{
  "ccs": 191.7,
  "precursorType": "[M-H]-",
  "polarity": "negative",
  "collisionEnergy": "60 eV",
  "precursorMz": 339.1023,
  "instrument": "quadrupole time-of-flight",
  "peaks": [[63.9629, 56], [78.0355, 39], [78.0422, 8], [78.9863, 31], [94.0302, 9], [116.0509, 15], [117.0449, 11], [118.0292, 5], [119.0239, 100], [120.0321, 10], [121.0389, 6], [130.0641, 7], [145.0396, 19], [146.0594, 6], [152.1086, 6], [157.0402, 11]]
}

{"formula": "C15H20N2O5S", "groups": "carboxylic acid, amide, pyridine", "smiles": "CCCCN(C(=O)c1ccc(C(=O)O)nc1)C1CCS(=O)(=O)C1", "name": "5-[butyl(1,1-dioxo-1lambda6-thiolan-3-yl)carbamoyl]pyridine-2-carboxylic acid"}
